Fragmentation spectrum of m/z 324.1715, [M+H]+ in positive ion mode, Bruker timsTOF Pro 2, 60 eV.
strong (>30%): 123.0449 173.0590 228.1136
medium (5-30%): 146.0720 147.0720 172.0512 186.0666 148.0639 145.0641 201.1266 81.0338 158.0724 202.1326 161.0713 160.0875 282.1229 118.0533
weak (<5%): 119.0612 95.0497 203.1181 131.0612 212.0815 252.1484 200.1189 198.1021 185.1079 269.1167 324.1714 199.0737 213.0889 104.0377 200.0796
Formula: C19H21N3O2
Groups: amide; benzene ring; furan; imidazole
Smiles: Cc1cc(C(=O)Nc2ccc3c(c2)nc2n3CCCCC2)c(C)o1
